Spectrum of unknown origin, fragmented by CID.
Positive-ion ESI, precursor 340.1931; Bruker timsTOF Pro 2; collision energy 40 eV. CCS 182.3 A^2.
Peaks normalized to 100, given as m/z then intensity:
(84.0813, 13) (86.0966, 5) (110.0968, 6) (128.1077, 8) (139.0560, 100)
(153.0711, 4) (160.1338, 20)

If [M+H]+ is correct, the neutral compound is 340.1931 - 1.0073 = 339.1858 Da.
Elemental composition C18H26FNO4 (+3.6 ppm, RDBE 6), picked from 28 formulas within 10 ppm.
Peak-by-peak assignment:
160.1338 C8H18NO2+, loss of C10H9FO2
153.0711 C9H10FO+, loss of C9H17NO3
139.0560 C8H8FO+, loss of C10H19NO3
128.1077 C7H14NO+, loss of C11H13FO3
110.0968 C7H12N+, loss of C11H15FO4
86.0966 C5H12N+, loss of C13H15FO4
84.0813 C5H10N+, loss of C13H17FO4
For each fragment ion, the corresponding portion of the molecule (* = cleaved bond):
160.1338 *N1CC(COC)OC(C)(C)C1
153.0711 *CCc1ccc(OC)c(F)c1
139.0560 *Cc1ccc(OC)c(F)c1
128.1077 *CC1CN(*)CC(C)(C)O1
Result: 3-(3-fluoro-4-methoxyphenyl)-1-[6-(methoxymethyl)-2,2-dimethylmorpholin-4-yl]propan-1-one | C18H26FNO4 | c1(CCC(=O)N2CC(COC)OC(C)(C)C2)ccc(OC)c(F)c1
